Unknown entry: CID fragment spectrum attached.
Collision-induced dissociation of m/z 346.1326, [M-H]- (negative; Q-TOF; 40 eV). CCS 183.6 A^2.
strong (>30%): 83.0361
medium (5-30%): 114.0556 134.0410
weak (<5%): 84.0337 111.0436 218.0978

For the [M-H]- case the neutral comes to 346.1326 + 1.0073 = 347.1399 Da.
Accurate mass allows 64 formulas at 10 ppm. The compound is C16H18FN5O3 (+1.5 ppm, 10 rings plus double bonds).
Working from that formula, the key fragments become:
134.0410 C8H5FN-, loss of C8H12N4O3
114.0556 C5H8NO2-, loss of C11H9FN4O
111.0436 C6H7O2-, loss of C10H10FN5O
83.0361 C2H3N4-, loss of C14H14FNO3
Fragment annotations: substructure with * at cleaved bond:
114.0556 *N1CCC(C(=O)O)C1
83.0361 *n1nnnc1C
The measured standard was 1-[3-(4-fluorophenyl)-2-(5-methyl-1H-1,2,3,4-tetrazol-1-yl)propanoyl]pyrrolidine-3-carboxylic acid (C16H18FN5O3), SMILES C1CN(C(=O)C(Cc2ccc(F)cc2)n2nnnc2C)CC1C(=O)O.
